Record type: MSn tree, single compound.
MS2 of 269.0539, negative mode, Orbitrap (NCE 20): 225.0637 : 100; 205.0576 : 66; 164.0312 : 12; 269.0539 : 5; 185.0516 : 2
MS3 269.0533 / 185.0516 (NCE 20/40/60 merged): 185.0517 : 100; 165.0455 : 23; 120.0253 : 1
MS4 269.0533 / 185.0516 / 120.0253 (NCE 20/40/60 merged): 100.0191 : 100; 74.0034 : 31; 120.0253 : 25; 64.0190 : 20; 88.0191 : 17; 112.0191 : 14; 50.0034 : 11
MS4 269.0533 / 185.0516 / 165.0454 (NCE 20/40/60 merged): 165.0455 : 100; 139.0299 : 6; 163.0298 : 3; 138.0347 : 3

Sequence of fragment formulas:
C12H8F3N2O2-, minus CH2F2O2 gives C11H6FN2-, minus FH gives C11H5N2-
Ion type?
[M-H]-
Which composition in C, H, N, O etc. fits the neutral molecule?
C12H9F3N2O2
Annotation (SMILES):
Cc1nn(-c2cccc(F)c2)c(C(F)F)c1C(=O)O
